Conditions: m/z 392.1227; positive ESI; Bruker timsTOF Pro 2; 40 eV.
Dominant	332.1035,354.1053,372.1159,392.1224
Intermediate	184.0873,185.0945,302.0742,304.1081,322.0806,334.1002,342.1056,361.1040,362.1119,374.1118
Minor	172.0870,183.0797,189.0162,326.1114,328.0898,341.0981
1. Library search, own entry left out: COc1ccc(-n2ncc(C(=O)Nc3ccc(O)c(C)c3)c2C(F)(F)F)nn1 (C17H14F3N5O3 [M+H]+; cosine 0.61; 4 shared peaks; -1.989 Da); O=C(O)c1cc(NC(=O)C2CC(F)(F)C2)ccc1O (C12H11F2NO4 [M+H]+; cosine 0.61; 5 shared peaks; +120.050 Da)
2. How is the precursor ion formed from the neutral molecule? [M+H]+
3. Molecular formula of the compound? C19H16F3N3O3
4. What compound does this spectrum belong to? 5-hydroxy-N-[2-(oxolan-2-yl)-1H-1,3-benzodiazol-5-yl]-2-(trifluoromethyl)benzamide
5. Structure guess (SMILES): O=C(Nc1ccc2[nH]c(C3CCCO3)nc2c1)c1cc(O)ccc1C(F)(F)F
